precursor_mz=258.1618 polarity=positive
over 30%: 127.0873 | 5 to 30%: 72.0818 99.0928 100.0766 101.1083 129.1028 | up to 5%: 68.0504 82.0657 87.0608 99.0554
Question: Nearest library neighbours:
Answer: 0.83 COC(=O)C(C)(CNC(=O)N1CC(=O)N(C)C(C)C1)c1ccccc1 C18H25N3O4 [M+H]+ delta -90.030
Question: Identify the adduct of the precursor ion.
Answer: [M+H]+
Question: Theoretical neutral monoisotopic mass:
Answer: 257.1540
Question: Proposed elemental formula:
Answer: C12H20FN3O2
Question: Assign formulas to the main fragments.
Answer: 129.1028 C6H13N2O+, 127.0873 C6H11N2O+, 101.1083 C5H13N2+, 100.0766 C5H10NO+, 99.0928 C5H11N2+
Question: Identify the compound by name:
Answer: 4-ethyl-N-(3-fluoro-3-methylcyclobutyl)-3-oxopiperazine-1-carboxamide
Question: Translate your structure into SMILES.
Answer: CCN1CCN(C(=O)NC2CC(C)(F)C2)CC1=O
Question: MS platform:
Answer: Bruker timsTOF Pro 2
Question: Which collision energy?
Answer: 40 eV
Question: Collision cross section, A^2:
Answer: 164.3
